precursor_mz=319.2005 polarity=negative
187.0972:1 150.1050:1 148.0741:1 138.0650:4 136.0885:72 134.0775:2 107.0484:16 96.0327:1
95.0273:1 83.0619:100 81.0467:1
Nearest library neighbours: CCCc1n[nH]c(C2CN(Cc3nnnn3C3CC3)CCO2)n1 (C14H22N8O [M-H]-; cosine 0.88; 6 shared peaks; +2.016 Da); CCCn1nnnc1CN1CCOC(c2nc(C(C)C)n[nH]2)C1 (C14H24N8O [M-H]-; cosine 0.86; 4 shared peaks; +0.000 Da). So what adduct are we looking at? [M-H]-. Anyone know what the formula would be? C14H24N8O. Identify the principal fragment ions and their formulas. 136.0885 C7H10N3-. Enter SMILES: CCCc1n[nH]c(C2CN(Cc3nnnn3CCC)CCO2)n1. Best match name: 4-[(1-propyl-1H-1,2,3,4-tetrazol-5-yl)methyl]-2-(3-propyl-1H-1,2,4-triazol-5-yl)morpholine. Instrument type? Bruker timsTOF Pro 2. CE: 40 eV. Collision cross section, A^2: 175.7.
